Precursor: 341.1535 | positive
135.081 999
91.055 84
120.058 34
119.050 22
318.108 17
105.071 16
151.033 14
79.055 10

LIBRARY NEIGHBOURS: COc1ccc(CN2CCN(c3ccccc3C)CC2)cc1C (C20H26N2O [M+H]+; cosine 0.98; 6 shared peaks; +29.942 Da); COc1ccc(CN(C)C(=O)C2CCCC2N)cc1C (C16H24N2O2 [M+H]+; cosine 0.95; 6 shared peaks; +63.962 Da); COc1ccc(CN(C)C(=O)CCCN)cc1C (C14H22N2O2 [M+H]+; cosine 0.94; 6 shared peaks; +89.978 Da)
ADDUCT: [M+H]+
CANDIDATE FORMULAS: C16H24N2O4S (+1.6 ppm), C15H26ClFO5 (+2.8 ppm), C9H19ClF2N10 (+3.4 ppm), C14H23F3N2O2S (+8.8 ppm); 58 CHNOPSFCl formulas within 10 ppm
FORMULA: C16H24N2O4S
SMILES: COc1ccc(CN(C)C(=O)CC2CS(=O)(=O)CCN2)cc1C
INSTRUMENT: Bruker timsTOF Pro 2
COLLISION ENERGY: 20/40/60 eV combined
CCS: 182.8
